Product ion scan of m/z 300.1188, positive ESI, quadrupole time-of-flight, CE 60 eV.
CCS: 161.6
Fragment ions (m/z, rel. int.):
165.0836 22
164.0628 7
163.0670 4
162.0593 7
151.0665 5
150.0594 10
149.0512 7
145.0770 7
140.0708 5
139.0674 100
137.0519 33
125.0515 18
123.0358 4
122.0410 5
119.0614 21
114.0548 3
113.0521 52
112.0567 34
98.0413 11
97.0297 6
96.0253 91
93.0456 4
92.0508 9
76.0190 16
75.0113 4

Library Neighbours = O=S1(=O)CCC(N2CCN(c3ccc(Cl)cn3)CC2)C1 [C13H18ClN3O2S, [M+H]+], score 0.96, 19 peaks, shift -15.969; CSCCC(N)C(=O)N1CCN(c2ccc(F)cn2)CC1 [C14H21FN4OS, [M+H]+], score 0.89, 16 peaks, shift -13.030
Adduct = [M+H]+
Neutral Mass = 299.1104
Formula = C13H18FN3O2S
Smiles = O=S1(=O)CCC(N2CCN(c3ncccc3F)CC2)C1
